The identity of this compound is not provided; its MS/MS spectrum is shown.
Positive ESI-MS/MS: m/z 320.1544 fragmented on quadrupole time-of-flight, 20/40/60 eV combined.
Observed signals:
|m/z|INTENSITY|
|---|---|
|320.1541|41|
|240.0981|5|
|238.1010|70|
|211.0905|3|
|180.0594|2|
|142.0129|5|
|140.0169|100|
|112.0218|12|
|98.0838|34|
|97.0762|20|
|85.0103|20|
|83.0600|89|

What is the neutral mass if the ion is [M+H]+? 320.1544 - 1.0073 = 319.1471 Da.
Formula: C15H21N5OS, +1.4 ppm, RDBE 8 (one of 32 candidates at 10 ppm).
Diagnostic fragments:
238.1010 C11H16N3OS+, loss of C4H6N2
140.0169 C6H6NOS+, loss of C9H16N4
112.0218 C5H6NS+, loss of C10H16N4O
98.0838 C5H10N2+, loss of C10H12N3OS
97.0762 C5H9N2+, loss of C10H13N3OS
83.0600 C4H7N2+, loss of C11H15N3OS
Identified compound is 4-(4-ethyl-1,3-thiazole-5-carbonyl)-1-methyl-2-(1-methyl-1H-imidazol-2-yl)piperazine; C15H21N5OS; CCc1ncsc1C(=O)N1CCN(C)C(c2nccn2C)C1
